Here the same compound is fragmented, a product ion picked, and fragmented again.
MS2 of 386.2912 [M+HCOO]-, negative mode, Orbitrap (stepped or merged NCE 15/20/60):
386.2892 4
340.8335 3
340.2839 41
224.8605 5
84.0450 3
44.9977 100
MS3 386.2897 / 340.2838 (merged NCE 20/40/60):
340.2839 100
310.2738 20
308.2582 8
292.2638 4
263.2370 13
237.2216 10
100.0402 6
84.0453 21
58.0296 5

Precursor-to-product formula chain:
C21H40NO5-, minus CH2O2 gives C20H38NO3-
- Neutral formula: C20H39NO3
- Class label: Sphingolipids / Ceramides
- Translate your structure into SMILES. CCCCCCCCCCCCCC=CC(O)C(CO)NC(C)=O
- Proper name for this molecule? N-acetylsphingosine
